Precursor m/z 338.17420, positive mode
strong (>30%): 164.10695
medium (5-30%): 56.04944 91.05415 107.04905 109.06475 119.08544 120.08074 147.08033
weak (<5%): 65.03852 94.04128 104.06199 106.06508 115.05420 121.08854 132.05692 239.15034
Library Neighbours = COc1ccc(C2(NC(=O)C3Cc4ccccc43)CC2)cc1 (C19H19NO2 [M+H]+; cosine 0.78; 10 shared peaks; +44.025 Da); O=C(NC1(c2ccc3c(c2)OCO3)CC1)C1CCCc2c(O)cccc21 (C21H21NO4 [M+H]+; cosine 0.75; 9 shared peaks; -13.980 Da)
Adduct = [M+H]+
Candidate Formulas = C13H27N3O5S (-0.6 ppm), C14H20FN7O2 (+2.0 ppm), C21H23NO3 (-2.6 ppm), C13H25ClFN5O2 (-3.4 ppm), C8H22F3N7O4 (-4.8 ppm); 21 CHNOPSFCl formulas within 5 ppm
Formula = C21H23NO3
Precursor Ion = C21H24NO3+
Fragments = 164.10695 C10H14NO+, 147.08033 C10H11O+, 120.08074 C8H10N+, 119.08544 C9H11+, 109.06475 C7H9O+, 107.04905 C7H7O+, 91.05415 C7H7+, 56.04944 C3H6N+
Smiles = COc1cccc(C2(NC(=O)C3CCCc4c(O)cccc43)CC2)c1
Instrument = Orbitrap ID-X, MSn scans merged into one pseudo-MS2
Collision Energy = stepped or merged NCE 15/20/40/60
